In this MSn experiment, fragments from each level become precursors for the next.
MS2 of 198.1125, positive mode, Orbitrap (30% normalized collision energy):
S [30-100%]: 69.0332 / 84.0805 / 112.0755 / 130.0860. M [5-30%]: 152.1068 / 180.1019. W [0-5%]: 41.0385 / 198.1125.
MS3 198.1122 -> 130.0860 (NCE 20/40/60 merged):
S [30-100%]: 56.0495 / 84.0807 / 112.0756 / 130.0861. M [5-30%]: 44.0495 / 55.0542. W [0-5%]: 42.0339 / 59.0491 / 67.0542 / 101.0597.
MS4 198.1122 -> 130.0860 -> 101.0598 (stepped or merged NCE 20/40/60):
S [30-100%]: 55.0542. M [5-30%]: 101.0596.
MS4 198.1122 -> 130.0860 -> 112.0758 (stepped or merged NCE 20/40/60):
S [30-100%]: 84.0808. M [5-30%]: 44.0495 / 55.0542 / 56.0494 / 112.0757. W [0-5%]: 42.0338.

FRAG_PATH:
C10H16NO3+ -(C4H4O)-> C6H12NO2+ -(CH3N)-> C5H9O2+
C10H16NO3+ -(C4H4O)-> C6H12NO2+ -(H2O)-> C6H10NO+
ADDUCT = [M+H]+
FORMULA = C10H15NO3
SMILES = O=C(O)C1CCCN(C(=O)C2CC2)C1
